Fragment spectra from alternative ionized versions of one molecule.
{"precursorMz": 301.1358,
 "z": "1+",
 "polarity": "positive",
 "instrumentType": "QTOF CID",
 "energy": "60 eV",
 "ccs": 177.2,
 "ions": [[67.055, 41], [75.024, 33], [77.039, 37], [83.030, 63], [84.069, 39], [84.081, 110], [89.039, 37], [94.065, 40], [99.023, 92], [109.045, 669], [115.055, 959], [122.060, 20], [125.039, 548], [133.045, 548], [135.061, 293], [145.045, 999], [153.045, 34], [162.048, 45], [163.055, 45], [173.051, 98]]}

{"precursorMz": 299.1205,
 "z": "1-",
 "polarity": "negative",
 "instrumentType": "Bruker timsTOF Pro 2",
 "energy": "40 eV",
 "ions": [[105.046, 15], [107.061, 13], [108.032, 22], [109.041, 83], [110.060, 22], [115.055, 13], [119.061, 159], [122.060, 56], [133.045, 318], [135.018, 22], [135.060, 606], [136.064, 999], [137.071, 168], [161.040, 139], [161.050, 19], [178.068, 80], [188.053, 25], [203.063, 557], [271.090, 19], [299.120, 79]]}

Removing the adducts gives 300.1285 from 301.1358 as [M+H]+, 300.1278 from 299.1205 as [M-H]-.
Which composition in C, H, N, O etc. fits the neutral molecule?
C17H17FN2O2
Fragment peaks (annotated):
from the [M-H]- precursor, 203.063 C11H8FN2O-; 137.071 C7H9N2O-; 136.064 C7H8N2O-; 135.060 C9H8F-; 133.045 C9H6F-
Structure, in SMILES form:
O=C(Nc1noc2c1CCCC2)C1CC1c1ccc(F)cc1
